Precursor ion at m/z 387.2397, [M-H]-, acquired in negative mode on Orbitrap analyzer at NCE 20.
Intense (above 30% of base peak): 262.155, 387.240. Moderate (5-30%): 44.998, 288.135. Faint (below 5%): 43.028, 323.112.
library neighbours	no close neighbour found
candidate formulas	C18H36ClF3N2O (+0.4 ppm), C19H34F2N4S (-0.6 ppm), C21H32N4O3 (-1.2 ppm); 17 CHNOPSFCl formulas within 5 ppm
formula	C21H32N4O3
precursor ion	C21H31N4O3-
smiles	C(=O)(NCCNC(=O)NC1CCCCC1)c1ccc(NC(=O)C(C)(C)C)cc1
name	N-(2-(3-cyclohexylureido)ethyl)-4-pivalamidobenzamide
